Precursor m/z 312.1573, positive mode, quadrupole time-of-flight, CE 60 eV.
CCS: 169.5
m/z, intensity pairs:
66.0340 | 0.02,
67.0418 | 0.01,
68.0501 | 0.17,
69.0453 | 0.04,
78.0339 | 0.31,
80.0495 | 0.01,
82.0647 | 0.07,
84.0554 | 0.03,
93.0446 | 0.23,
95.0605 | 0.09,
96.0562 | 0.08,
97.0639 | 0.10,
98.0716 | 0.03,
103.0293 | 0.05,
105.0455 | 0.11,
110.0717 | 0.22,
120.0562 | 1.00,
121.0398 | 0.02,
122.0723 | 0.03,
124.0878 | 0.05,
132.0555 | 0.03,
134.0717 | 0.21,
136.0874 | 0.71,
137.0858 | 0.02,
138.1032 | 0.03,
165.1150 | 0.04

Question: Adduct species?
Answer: [M+H]+
Question: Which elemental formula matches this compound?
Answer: C15H17N7O
Question: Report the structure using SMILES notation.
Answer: n1cccc(-c2noc(CNC3CCc4nc(C)nn4C3)n2)c1
